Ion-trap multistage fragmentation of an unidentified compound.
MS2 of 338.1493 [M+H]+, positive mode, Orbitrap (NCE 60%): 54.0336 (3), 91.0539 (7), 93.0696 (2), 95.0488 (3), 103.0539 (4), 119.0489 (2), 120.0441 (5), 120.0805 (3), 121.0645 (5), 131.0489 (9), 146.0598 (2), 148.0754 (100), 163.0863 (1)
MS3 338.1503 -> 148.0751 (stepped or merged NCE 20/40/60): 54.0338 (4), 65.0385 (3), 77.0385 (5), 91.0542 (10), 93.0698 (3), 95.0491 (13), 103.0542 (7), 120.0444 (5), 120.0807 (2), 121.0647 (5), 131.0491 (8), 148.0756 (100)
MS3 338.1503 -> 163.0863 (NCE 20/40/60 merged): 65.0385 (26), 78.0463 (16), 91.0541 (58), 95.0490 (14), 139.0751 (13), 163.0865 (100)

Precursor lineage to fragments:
C19H20N3O3+ -(C10H10N2O2)-> C9H10NO+
C19H20N3O3+ -(C10H9NO2)-> C9H11N2O+
formula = C19H19N3O3
smiles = COc1cc(-c2noc(C3NCCOc4ccccc43)n2)ccc1C
